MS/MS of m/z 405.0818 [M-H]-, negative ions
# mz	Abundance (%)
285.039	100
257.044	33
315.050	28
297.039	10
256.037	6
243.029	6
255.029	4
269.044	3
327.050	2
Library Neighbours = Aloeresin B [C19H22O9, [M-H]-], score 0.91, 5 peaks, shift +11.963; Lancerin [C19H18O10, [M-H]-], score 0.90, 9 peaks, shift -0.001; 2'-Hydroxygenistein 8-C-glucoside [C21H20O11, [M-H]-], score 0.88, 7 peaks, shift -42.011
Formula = C19H18O10
Fragments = 315.050 C16H11O7-; 297.039 C16H9O6-; 285.039 C15H9O6-; 257.044 C14H9O5-; 256.037 C14H8O5-
Class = Benzopyrans
Np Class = Shikimates and Phenylpropanoids / Xanthones / Plant xanthones
Smiles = c12c(O)c(C3OC(CO)C(O)C(O)C3O)c(O)cc1oc1ccc(O)cc1c2=O
Name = Neolancerin
Instrument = Orbitrap ID-X
Collision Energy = NCE 45
